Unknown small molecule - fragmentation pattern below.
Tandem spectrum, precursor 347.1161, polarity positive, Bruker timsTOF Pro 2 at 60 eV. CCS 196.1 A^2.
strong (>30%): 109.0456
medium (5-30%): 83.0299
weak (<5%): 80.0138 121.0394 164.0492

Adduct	[M+H]+
Formula	C16H15FN4O4
Rdbe	11
Groups	amide; alcohol; nitrile; benzene ring; pyrimidine; aryl fluoride
Smiles	N#Cc1cn(CCO)c(=O)n(CC(=O)NCc2ccc(F)cc2)c1=O
